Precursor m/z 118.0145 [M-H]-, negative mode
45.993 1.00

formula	C3H5NO4
fragments	45.993 NO2-
class	Allyl-type 1,3-dipolar organic compounds / Organic nitro compounds
groups	carboxylic acid; nitro
smiles	O=C(O)CC[N+](=O)[O-]
name	3-nitropropionic acid
reported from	Penicillium atrovenetum
instrument	Orbitrap ID-X
collision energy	NCE 60
